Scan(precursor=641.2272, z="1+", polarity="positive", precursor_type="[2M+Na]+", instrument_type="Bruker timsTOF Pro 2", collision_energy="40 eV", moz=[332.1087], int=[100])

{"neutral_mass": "309.1188", "formula": "C13H18F3NO4"}
